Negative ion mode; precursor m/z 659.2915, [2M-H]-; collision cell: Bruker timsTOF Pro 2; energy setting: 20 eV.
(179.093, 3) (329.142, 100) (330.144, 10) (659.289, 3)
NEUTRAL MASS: 330.1492
FORMULA: C17H19FN4O2
GROUPS: amide; benzene ring; pyrrolidine; pyrimidine; aryl fluoride
SMILES: N1(C(=O)Cc2cc(C)ccc2F)CCC(c2cc(O)nc(N)n2)C1
NAME: 1-[3-(2-amino-6-hydroxypyrimidin-4-yl)pyrrolidin-1-yl]-2-(2-fluoro-5-methylphenyl)ethan-1-one
